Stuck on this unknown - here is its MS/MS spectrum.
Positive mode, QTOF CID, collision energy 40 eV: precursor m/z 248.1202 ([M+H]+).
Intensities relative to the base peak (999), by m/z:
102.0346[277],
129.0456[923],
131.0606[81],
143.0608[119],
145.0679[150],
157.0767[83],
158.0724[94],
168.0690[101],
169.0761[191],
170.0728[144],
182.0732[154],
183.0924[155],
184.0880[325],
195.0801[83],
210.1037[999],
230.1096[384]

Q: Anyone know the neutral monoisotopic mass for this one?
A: 247.1121
Q: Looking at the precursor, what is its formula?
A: C13H15FN3O+
Q: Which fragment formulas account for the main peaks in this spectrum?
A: 230.1096 C13H13FN3+; 169.0761 C11H9N2+; 143.0608 C9H7N2+; 131.0606 C8H7N2+; 102.0346 C4H5FNO+
Q: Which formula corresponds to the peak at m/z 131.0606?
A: C8H7N2+
Q: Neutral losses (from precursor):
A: H2O (water) to 230.1096
Q: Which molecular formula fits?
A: C13H14FN3O
Q: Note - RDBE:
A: 8
Q: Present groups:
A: alcohol; aniline nitrogen; benzene ring; pyrrolidine
Q: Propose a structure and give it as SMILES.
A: OCC1CC(F)CN1c1cnc2ccccc2n1
Q: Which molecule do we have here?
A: [(2S,4S)-4-fluoro-1-(quinoxalin-2-yl)pyrrolidin-2-yl]methanol
